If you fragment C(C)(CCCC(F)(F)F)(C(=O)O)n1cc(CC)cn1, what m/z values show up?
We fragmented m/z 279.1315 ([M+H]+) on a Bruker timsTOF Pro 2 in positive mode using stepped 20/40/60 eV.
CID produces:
279.132 (77, C12H18F3N2O2+), 233.126 (79, C11H16F3N2+), 97.077 (100, C5H9N2+), 97.045 (3), 82.053 (3, C4H6N2+), 77.020 (2, C3H3F2+), 73.045 (4, C4H6F+), 69.045 (29, C3H5N2+)
CCS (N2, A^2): 156.9
